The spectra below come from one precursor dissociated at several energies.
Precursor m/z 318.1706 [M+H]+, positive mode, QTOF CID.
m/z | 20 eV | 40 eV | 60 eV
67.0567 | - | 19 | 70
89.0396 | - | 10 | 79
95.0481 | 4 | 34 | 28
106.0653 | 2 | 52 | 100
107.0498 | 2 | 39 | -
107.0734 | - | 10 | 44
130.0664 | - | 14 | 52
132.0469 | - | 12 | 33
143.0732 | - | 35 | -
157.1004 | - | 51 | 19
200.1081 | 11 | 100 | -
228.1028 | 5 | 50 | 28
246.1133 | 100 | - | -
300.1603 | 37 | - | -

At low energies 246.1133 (C14H16NO3+) dominates the spectrum; 106.0653 (C7H8N+) does so at high energies.
Annotated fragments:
300.1603 C18H22NO3+, 246.1133 C14H16NO3+, 228.1028 C14H14NO2+, 200.1081 C13H14NO+, 143.0732 C10H9N+, 132.0469 C8H6NO+, 130.0664 C9H8N+, 107.0734 C7H9N+
Predicted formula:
C18H23NO4
In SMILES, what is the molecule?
O=C(O)C1CCC(C(=O)Nc2cccc(COCC3CC3)c2)C1
